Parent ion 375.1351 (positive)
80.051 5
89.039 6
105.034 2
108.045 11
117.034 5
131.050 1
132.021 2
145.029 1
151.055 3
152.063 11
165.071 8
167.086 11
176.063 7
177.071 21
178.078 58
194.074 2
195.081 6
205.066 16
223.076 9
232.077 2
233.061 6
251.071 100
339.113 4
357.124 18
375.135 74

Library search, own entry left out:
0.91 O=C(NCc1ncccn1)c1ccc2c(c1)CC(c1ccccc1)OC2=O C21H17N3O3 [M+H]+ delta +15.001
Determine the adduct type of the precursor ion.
[M+H]+
Candidate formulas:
C14H20ClFN6O3 (+2.3 ppm), C13H20FN6O4P (+2.8 ppm), C22H18N2O4 (+3.1 ppm), C15H23FN4O2S2 (+8.5 ppm); 117 CHNOPSFCl formulas within 10 ppm
Which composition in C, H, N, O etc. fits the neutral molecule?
C22H18N2O4
Which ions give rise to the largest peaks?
357.124 C22H17N2O3+; 251.071 C16H11O3+; 205.066 C15H9O+; 178.078 C14H10+; 177.071 C14H9+
What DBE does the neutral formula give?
15
What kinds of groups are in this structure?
lactone, amide, benzene ring, pyridine
Tentative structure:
O=C(NCc1cccc(=O)[nH]1)c1ccc2c(c1)CC(c1ccccc1)OC2=O
Instrument:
Bruker timsTOF Pro 2
Collision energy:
stepped 20/40/60 eV
CCS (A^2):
201.1
